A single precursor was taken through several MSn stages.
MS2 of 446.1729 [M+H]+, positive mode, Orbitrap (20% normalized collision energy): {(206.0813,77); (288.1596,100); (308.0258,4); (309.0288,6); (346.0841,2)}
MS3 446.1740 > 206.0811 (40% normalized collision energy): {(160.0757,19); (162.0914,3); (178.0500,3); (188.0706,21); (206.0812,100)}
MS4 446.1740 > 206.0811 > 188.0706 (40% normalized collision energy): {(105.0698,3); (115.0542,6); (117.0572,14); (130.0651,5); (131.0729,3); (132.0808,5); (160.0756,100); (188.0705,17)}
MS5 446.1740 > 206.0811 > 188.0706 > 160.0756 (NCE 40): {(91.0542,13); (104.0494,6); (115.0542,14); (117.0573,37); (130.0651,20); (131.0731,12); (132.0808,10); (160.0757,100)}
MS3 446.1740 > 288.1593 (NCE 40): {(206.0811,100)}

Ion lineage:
C24H29ClNO5+ -(C13H17ClO2)-> C11H12NO3+ -(H2O)-> C11H10NO2+ -(CO)-> C10H10NO+
C24H29ClNO5+ -(C7H7ClO2)-> C17H22NO3+
Q: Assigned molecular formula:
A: C24H28ClNO5
Q: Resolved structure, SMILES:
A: COc1cc(C2C(C(=O)OC3CCCCC3)=C(C)NC3=C2C(=O)CCC3)cc(Cl)c1O
Q: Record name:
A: cyclohexyl 4-(3-chloro-4-hydroxy-5-methoxyphenyl)-2-methyl-5-oxo-1,4,5,6,7,8-hexahydroquinoline-3-carboxylate
